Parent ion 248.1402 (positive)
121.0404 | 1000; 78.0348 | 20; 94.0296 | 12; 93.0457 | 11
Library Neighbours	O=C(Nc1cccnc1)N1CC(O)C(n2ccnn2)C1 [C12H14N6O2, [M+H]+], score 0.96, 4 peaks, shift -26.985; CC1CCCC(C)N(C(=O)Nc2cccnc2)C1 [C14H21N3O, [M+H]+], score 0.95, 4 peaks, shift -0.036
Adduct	[M+H]+
Formula	C13H17N3O2
Fragments	121.0404 C6H5N2O+
Smiles	O=C(Nc1cccnc1)N1CCOCC2(CC2)C1
Name	N-(pyridin-3-yl)-5-oxa-8-azaspiro[2.6]nonane-8-carboxamide
Instrument	Bruker timsTOF Pro 2
Collision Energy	40 eV
Ccs	160.8
